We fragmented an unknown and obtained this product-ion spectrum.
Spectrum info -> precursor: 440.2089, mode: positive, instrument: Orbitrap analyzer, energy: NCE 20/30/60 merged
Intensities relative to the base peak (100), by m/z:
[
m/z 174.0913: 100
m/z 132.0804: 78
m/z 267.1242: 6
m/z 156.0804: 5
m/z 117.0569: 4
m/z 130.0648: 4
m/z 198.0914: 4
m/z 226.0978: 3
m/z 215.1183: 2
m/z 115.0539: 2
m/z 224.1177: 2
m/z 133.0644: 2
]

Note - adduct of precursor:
[M+H]+
What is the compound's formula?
C26H25N5O2
Which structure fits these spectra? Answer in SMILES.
c1ccccc1-c1cc(C(=O)NC2CCN(C(C)=O)c3ccccc32)c2c(C)nn(C)c2n1
